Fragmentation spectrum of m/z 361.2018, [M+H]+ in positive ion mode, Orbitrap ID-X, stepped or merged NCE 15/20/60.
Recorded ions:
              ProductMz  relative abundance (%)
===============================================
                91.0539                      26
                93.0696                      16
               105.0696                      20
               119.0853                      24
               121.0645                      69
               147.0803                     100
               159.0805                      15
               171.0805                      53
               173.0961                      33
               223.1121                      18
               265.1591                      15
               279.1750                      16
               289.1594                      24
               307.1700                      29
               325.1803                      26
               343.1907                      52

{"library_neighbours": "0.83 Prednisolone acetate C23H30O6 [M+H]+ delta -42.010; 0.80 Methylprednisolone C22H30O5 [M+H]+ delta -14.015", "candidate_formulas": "C22H24N4O (-1.4 ppm), C21H28O5 (+2.4 ppm), C9H29ClN10OS (+2.8 ppm), C19H33FOS2 (-3.2 ppm); 25 CHNOPSFCl formulas within 5 ppm", "formula": "C21H28O5", "smiles": "CC12C=CC(=O)C=C1CCC1C2C(O)CC2(C)C1CCC2(O)C(=O)CO", "name": "prednisolone"}
